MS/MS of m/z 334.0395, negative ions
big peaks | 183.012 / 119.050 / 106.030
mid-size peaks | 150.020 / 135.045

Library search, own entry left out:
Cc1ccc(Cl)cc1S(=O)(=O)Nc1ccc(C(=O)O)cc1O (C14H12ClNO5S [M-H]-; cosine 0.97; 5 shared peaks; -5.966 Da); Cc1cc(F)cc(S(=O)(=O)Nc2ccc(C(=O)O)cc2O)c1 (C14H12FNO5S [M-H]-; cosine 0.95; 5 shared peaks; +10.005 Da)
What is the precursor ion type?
[M-H]-
Suggest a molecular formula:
C15H13NO6S
What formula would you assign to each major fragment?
183.012 C8H7O3S-; 119.050 C8H7O-; 106.030 C6H4NO-
What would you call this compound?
4-(1,3-dihydro-2-benzofuran-5-sulfonamido)-3-hydroxybenzoic acid
Give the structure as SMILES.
O=C(O)c1ccc(NS(=O)(=O)c2ccc3c(c2)COC3)c(O)c1
MS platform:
Bruker timsTOF Pro 2
CE:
40 eV
CCS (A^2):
174.7
